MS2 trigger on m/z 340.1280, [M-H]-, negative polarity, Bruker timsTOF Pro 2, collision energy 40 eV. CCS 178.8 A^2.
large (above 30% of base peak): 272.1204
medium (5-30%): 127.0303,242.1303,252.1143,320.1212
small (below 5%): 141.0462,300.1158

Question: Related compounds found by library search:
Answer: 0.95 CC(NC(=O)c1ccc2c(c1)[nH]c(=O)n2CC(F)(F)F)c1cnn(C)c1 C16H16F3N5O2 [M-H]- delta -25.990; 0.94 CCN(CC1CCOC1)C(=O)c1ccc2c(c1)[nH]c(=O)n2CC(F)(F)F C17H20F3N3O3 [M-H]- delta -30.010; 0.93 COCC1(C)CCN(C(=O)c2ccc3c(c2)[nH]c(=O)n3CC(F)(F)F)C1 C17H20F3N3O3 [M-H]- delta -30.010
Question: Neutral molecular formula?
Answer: C16H18F3N3O2
Question: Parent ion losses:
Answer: FH (hydrogen fluoride) to 320.1212
Question: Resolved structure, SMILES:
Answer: CCN(CC1CC1)C(=O)c1ccc2[nH]c(=O)n(CC(F)(F)F)c2c1
Question: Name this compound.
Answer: N-(cyclopropylmethyl)-N-ethyl-2-oxo-3-(2,2,2-trifluoroethyl)-2,3-dihydro-1H-1,3-benzodiazole-5-carboxamide
